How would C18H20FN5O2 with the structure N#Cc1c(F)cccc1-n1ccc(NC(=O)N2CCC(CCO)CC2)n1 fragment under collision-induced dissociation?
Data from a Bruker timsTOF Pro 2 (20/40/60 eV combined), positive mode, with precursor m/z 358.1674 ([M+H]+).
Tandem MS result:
over 30%: 95.086 [C7H11+] 156.102 [C8H14NO2+] 229.052 [C11H6FN4O+]
5 to 30%: 67.054 [C5H7+] 81.070 [C6H9+] 93.070 [C7H9+] 96.082 [C6H10N+] 109.065 [C7H9O+] 110.097 [C7H12N+] 112.112 [C7H14N+] 113.096 [C7H13O+] 126.091 [C7H12NO+] 130.123 [C7H16NO+] 138.092 [C8H12NO+] 358.168 [C18H21FN5O2+]
up to 5%: 114.092 [C6H12NO+]
CCS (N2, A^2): 189.1
